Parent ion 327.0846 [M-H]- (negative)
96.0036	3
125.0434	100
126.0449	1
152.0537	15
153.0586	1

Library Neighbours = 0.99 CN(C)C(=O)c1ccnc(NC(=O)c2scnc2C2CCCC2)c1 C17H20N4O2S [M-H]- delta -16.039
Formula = C14H20N2O3S2
Precursor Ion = C14H19N2O3S2-
Fragments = 152.0537 C8H10NS-
Smiles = O=C(NC1CCS(=O)(=O)CC1)c1scnc1C1CCCC1
Instrument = Bruker timsTOF Pro 2
Collision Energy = 40 eV
Ccs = 177.8
